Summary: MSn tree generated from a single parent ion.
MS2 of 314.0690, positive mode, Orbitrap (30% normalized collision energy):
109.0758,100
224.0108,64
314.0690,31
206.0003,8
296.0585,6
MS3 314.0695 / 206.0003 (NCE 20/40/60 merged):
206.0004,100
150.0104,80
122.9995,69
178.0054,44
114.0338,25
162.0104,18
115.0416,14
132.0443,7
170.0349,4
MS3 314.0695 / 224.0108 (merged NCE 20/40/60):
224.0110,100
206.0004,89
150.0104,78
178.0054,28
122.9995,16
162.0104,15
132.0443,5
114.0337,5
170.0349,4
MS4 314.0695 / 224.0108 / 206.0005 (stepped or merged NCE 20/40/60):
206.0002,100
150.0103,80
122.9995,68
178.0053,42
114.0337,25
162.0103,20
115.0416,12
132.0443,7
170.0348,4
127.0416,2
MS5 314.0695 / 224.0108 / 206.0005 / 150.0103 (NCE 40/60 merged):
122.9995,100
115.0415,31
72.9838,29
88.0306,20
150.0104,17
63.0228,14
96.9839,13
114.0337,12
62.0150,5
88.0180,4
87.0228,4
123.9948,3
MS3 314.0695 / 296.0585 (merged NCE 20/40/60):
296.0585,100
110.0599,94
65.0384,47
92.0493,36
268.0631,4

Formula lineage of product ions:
C16H13ClN3O2+, minus C6H8N2 gives C10H5ClNO2+
C16H13ClN3O2+, minus H2O gives C16H11ClN3O+
ADDUCT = [M+H]+
FORMULA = C16H12ClN3O2
SMILES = c12cccc(Cl)c1[nH]cc(C(=O)Nc1ncccc1C)c2=O
NAME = 8-chloro-4-hydroxy-N-(3-methylpyridin-2-yl)quinoline-3-carboxamide
